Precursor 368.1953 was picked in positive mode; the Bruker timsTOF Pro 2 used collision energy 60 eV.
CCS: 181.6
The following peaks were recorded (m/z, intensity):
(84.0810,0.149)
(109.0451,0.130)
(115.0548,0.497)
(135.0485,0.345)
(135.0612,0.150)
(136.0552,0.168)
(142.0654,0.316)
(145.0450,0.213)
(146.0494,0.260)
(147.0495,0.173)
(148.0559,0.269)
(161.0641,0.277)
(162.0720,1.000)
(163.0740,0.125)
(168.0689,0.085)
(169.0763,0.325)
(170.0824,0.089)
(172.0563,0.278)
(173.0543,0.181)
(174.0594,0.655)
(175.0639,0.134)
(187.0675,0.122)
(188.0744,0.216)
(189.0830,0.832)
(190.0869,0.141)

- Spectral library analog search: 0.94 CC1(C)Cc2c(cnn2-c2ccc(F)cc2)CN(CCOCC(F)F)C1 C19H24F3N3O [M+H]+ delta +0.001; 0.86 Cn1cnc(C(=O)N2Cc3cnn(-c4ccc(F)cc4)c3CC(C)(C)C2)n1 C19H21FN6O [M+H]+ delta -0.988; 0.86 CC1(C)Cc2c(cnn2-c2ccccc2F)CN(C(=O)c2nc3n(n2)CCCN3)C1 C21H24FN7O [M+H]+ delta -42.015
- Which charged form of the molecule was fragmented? [M+H]+
- Which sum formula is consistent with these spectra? C19H24F3N3O
- functional_groups: tertiary amine, benzene ring, pyrazole, aryl fluoride
- Connectivity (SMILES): n1(-c2ccccc2F)ncc2c1CC(C)(C)CN(CCOCC(F)F)C2
